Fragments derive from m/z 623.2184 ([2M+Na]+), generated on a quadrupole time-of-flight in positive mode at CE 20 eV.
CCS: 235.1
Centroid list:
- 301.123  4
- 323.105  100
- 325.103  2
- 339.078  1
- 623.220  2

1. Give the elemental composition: C13H20N2O4S
2. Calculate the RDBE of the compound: 5
